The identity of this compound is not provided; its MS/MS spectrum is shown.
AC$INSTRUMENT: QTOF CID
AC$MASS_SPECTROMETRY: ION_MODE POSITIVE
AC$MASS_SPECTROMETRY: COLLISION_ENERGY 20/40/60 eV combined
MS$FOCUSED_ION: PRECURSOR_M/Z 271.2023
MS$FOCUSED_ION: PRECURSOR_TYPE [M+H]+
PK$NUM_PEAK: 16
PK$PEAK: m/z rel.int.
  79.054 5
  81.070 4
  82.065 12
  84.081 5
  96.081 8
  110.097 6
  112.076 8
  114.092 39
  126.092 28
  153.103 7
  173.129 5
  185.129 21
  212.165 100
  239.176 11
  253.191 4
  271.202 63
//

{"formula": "C14H26N2O3", "name": "1-[2-(1-hydroxycyclobutyl)ethyl]-2-(methoxymethyl)-N-methylpyrrolidine-2-carboxamide", "smiles": "CNC(=O)C1(COC)CCCN1CCC1(O)CCC1"}
